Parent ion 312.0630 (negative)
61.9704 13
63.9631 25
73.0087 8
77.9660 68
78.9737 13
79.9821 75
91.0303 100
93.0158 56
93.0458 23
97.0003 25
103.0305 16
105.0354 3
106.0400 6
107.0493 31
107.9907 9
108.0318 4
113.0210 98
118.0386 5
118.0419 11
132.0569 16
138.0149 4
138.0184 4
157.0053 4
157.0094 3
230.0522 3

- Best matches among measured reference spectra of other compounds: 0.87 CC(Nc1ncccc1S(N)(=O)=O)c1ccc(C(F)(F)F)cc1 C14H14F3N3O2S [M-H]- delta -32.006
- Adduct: [M-H]-
- Identify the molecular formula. C13H13F2N3O2S
- Top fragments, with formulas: 113.0210 C6H3F2-; 93.0458 C5H5N2-; 91.0303 C5H3N2-; 79.9821 H2NO2S-; 78.9737 HNO2S-; 77.9660 NO2S-; 63.9631 O2S-; 61.9704 NOS-
- Calculate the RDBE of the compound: 8
- Annotated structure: CC(Nc1ncccc1S(N)(=O)=O)c1ccc(F)c(F)c1
- Instrument: Bruker timsTOF Pro 2
- Collision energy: 60 eV
- CCS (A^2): 167.7
